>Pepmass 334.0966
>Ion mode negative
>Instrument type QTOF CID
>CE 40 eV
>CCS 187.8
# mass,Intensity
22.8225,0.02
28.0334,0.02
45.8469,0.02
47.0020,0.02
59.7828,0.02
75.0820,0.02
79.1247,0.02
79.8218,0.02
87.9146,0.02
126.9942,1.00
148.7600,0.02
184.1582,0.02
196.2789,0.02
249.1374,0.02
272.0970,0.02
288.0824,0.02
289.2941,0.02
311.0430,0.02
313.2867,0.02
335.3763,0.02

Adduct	[M-H]-
Candidate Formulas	C16H18ClN3O3 (+0.6 ppm), C15H23Cl2NO3 (-4.8 ppm), C11H24ClFNO5P (-7.7 ppm); 71 CHNOPSFCl formulas within 10 ppm
Formula	C16H18ClN3O3
Groups	amide; benzene ring; pyrazole; aryl chloride
Smiles	Cn1nccc1C1OCCC1NC(=O)COc1cccc(Cl)c1
